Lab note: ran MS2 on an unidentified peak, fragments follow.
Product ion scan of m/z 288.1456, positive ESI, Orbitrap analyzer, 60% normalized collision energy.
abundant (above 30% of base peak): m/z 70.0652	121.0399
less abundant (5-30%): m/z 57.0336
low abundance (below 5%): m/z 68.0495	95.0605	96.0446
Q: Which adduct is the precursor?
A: [M+H]+
Q: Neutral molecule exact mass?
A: 287.1382
Q: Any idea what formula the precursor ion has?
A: C14H18N5O2+
Q: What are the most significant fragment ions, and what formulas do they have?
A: 121.0399 C6H5N2O+, 70.0652 C4H8N+
Q: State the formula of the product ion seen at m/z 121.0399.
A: C6H5N2O+
Q: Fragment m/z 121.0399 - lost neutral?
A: C8H13N3O
Q: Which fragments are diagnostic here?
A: 70.0652 = pyrrolinium (proline/pyrrolidine immonium)
Q: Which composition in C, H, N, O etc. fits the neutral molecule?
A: C14H17N5O2
Q: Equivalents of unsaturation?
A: 9
Q: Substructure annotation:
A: urea, pyridine, pyrrolidine
Q: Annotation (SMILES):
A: CCc1nc(C2CCCN2C(=O)Nc2ccncc2)no1
